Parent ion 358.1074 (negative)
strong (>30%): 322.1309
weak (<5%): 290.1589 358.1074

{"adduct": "[M+Cl]-", "candidate_formulas": "C13H22FNO7 (-0.1 ppm), C9H18F5N5O2 (-0.2 ppm), C17H17N5O2 (-0.7 ppm), C14H23F2NO3S (+4.1 ppm); 17 CHNOPSFCl formulas within 5 ppm", "formula": "C17H17N5O2", "precursor_ion": "C17H17ClN5O2-", "fragments": "322.1309 C17H16N5O2-", "neutral_losses": "ClH (hydrogen chloride) to 322.1309", "rdbe": "12", "smiles": "COC(C(=O)Nc1cccc(-c2nnnn2C)c1)c1ccccc1", "name": "2-methoxy-N-[3-(1-methyl-1H-1,2,3,4-tetrazol-5-yl)phenyl]-2-phenylacetamide", "instrument": "Orbitrap ID-X", "collision_energy": "NCE 15%"}
